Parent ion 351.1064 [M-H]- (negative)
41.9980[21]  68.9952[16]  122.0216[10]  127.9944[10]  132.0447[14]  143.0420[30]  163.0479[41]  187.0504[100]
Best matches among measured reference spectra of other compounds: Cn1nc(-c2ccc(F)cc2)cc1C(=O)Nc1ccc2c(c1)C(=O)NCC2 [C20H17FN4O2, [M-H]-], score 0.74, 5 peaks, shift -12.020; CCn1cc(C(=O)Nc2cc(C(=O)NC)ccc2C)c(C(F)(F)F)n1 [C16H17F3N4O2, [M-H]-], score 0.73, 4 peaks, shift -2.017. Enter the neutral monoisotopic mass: 352.1147. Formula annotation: C16H15F3N4O2. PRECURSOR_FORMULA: C16H14F3N4O2-. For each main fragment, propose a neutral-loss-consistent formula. 187.0504 C10H7N2O2-; 163.0479 C6H6F3N2-; 143.0420 C6H5F2N2-; 132.0447 C8H6NO-; 68.9952 CF3-; 41.9980 CNO-. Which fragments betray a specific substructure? 41.9980 = cyanate. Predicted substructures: amide; lactam; benzene ring; pyrazole; trifluoromethyl. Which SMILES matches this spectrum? Cc1nn(CC(F)(F)F)cc1C(=O)Nc1ccc2c(c1)C(=O)NCC2. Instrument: Orbitrap ID-X. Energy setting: 45% (normalized).
